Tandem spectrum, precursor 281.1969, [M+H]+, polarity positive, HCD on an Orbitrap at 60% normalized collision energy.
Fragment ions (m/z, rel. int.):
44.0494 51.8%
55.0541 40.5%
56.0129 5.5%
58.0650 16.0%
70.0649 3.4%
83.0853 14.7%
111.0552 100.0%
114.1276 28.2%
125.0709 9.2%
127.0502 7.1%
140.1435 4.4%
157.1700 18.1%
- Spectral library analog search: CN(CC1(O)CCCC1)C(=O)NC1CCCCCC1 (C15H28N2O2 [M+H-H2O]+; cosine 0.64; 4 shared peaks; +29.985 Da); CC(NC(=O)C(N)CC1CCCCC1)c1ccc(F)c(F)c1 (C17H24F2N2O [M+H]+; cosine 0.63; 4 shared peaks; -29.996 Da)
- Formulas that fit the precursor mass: C14H24N4O2 (-1.1 ppm), C9H25ClN8 (+2.0 ppm), C13H28O6 (+3.7 ppm)
- Chemical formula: C14H24N4O2
- Key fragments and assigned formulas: 157.1700 C9H21N2+; 125.0709 C6H9N2O+; 114.1276 C7H16N+; 111.0552 C5H7N2O+; 83.0853 C6H11+; 58.0650 C3H8N+; 55.0541 C4H7+; 44.0494 C2H6N+
- SMILES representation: Cc1nonc1CC(=O)N1CCN(C)CC1CC(C)C
